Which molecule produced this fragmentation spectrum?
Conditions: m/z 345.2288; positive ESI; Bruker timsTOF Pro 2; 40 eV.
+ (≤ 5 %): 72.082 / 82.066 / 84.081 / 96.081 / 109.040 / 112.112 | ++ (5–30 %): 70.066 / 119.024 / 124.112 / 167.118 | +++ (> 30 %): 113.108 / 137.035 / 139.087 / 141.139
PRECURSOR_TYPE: [M+H]+
Label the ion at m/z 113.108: C6H13N2+
Which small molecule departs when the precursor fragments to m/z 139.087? C12H18N2O
Diagnostic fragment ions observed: 70.066 = pyrrolinium (proline/pyrrolidine immonium)
What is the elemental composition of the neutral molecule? C19H28N4O2
Translate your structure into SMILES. O=C(Nc1ccc(OC2CCCC2)nc1)N1CCC(N2CCCC2)C1
